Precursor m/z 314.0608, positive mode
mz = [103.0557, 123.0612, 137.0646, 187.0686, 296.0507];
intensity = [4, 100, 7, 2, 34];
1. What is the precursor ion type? [M+H]+
2. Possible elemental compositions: C12H12FN3O4S (+0.9 ppm), C9H17Cl2N5OS (+1.4 ppm), C13H5F2N7O (+3.7 ppm), C11H17ClFNO4S (-5.0 ppm), C12H9F2N3O5 (+8.0 ppm); 69 CHNOPSFCl formulas within 10 ppm
3. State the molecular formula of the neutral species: C12H12FN3O4S
4. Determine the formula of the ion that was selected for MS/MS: C12H13FN3O4S+
5. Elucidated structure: O=C(O)c1cn[nH]c1S(=O)(=O)NCCc1ccccc1F
6. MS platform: Bruker timsTOF Pro 2
7. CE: 20 eV
8. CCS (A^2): 226.9
